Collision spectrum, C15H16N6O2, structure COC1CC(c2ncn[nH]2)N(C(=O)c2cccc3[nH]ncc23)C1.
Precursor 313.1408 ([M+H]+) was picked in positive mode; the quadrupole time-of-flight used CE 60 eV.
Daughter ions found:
90.0346 52
117.0456 100 C7H5N2+
145.0424 27
Collision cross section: 171.1
